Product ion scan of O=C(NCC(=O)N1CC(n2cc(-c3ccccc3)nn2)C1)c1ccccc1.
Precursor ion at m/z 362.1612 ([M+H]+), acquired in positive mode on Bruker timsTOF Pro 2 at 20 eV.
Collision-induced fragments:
105.0344	17
130.0663	5
134.0608	14
144.0816	5
146.0720	98
156.0815	4
162.0556	30
173.1085	6
201.1142	100
362.1622	3
